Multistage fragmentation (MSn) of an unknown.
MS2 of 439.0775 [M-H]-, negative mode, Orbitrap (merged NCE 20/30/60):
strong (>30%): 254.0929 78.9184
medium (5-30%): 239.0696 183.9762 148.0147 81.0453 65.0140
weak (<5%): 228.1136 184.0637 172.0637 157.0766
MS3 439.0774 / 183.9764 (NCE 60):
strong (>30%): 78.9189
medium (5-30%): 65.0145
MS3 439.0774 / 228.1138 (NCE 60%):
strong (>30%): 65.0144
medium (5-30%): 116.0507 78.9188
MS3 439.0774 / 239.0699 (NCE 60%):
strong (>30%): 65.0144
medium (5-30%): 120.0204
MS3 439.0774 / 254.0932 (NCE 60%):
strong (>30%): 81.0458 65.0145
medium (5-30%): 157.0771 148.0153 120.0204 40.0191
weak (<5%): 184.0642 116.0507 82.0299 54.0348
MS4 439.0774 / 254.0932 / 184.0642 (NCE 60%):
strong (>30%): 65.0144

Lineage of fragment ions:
C21H20BrN4O2-, minus C14H13N3O2 gives C7H7BrN-
C21H20BrN4O2-, minus C8H6BrNO gives C13H14N3O-
C21H20BrN4O2-, minus C8H11BrN gives C13H9N3O2-
C21H20BrN4O2-, minus C7H8BrN gives C14H12N3O2-, minus C3H4NO gives C11H8N2O-
Question: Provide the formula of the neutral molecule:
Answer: C21H21BrN4O2
Question: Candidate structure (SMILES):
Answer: Cc1cc(Br)ccc1NC(=O)CN(C)C(=O)c1cc(Cc2ccccc2)[nH]n1
